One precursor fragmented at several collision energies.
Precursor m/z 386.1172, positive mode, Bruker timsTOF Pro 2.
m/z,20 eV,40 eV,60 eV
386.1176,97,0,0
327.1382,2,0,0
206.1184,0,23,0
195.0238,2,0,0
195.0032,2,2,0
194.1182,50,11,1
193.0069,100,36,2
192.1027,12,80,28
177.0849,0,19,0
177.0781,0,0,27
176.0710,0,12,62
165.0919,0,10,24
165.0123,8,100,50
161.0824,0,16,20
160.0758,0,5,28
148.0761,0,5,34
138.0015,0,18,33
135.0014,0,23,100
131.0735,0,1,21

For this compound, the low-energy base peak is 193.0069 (C8H5N2O2S+) and the high-energy base peak is 135.0014 (C6H3N2S+).
Q: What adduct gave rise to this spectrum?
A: [M+H]+
Q: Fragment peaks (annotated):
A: 206.1184 C12H16NO2+; 194.1182 C11H16NO2+; 193.0069 C8H5N2O2S+; 192.1027 C11H14NO2+; 176.0710 C10H10NO2+; 165.0919 C10H13O2+; 165.0123 C7H5N2OS+; 160.0758 C10H10NO+
Q: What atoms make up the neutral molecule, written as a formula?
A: C19H19N3O4S
Q: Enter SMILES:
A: COc1cc2c(cc1OC)CN(C(=O)Cn1cnc3sccc3c1=O)CC2
